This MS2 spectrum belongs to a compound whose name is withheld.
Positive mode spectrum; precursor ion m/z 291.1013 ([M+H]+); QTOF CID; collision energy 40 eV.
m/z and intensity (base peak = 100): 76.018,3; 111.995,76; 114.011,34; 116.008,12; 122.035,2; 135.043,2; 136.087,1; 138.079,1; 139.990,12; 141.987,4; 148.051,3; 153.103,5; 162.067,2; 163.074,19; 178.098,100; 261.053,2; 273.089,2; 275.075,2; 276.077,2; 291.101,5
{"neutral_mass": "290.0934", "formula": "C14H15ClN4O", "rdbe": "9", "groups": "amide, pyridine, aryl chloride", "smiles": "n1ccc(Cl)cc1C(=O)Nc1ccc(C(C)(C)C)nn1"}
